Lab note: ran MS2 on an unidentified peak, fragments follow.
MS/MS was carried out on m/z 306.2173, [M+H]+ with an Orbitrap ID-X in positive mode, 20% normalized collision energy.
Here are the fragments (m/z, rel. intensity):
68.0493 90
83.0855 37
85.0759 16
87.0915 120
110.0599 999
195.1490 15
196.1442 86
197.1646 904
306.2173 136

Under [M+H]+, neutral M equals 306.2173 - 1.0073 = 305.2100 Da.
Against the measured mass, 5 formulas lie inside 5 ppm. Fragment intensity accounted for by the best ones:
C17H27N3O2 -1.0 ppm, 100%
C12H28ClN7 +1.8 ppm, 12%
C10H24FN9O +4.1 ppm, 60%
C14H28FN3O3 -4.7 ppm, 51%
Selected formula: C17H27N3O2 (error -1.0 ppm, RDBE 6).
What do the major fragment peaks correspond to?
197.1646 C11H21N2O+, loss of C6H7NO
196.1442 C10H18N3O+, loss of C7H10O
110.0599 C6H8NO+, loss of C11H20N2O
87.0915 C4H11N2+, loss of C13H17NO2
83.0855 C6H11+, loss of C11H17N3O2
68.0493 C4H6N+, loss of C13H22N2O2
We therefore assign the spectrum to Cc1onc(C)c1CN1CCN(C(=O)C2CCCCC2)CC1, a compound of formula C17H27N3O2.
